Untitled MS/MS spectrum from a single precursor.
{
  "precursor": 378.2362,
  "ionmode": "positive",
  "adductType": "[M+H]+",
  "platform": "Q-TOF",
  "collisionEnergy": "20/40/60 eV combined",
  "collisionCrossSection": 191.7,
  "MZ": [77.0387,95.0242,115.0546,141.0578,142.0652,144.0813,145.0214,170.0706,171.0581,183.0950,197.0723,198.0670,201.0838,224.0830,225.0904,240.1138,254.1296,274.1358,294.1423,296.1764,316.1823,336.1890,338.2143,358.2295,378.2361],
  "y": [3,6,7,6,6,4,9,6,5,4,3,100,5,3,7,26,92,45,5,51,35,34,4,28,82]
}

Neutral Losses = FH (hydrogen fluoride) to 358.2295, C3H6 (propene) to 336.1890
Formula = C21H29F2N3O
Groups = amide, benzene ring, pyrazole
Smiles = CC(C)Cn1cc(C(F)F)c(C(=O)Nc2c(C(C)C)cccc2C(C)C)n1
